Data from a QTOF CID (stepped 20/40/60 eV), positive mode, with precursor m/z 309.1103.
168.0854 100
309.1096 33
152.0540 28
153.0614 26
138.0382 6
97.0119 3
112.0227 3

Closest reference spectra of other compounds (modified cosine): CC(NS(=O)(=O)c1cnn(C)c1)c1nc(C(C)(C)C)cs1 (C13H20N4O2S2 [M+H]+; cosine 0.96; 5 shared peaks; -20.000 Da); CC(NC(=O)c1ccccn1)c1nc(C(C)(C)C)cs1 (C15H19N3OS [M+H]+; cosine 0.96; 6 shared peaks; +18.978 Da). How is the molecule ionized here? [M+H]+. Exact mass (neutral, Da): 308.1017. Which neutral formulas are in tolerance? C11H21Cl2F3N2 (-1.2 ppm), C11H20N2O6S (-3.8 ppm), C15H20N2OS2 (+4.3 ppm); 57 CHNOPSFCl formulas within 10 ppm. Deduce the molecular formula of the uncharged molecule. C15H20N2OS2. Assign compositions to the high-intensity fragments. 168.0854 C9H14NS+; 153.0614 C8H11NS+; 152.0540 C8H10NS+; 138.0382 C7H8NS+; 97.0119 C5H5S+. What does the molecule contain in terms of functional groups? amide; thiophene; thiazole. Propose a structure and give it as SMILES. CC(NC(=O)Cc1cccs1)c1nc(C(C)(C)C)cs1.
